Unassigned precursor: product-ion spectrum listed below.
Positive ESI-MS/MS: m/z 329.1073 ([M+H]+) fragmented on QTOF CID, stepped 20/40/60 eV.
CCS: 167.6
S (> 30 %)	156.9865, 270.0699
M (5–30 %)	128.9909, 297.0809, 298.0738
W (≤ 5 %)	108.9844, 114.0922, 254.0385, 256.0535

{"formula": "C15H18ClFN2O3", "smiles": "CNC(=O)C1(COC)CCCN1C(=O)c1ccc(F)cc1Cl"}
